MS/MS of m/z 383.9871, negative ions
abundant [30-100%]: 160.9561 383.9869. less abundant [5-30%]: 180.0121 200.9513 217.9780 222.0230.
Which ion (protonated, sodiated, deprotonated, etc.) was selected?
[M-H]-
Neutral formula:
C16H13Cl2NO4S
Formula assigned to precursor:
C16H12Cl2NO4S-
For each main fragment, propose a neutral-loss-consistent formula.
222.0230 C10H8NO3S-, 217.9780 C8H6Cl2NO2-, 200.9513 C8H3Cl2O2-, 180.0121 C8H6NO2S-, 160.9561 C6H3Cl2O-
Output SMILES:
O=C(COc1ccc(Cl)cc1Cl)NC1CS(=O)(=O)c2ccccc21
Which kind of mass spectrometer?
Bruker timsTOF Pro 2
Energy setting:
20 eV
CCS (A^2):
184.3
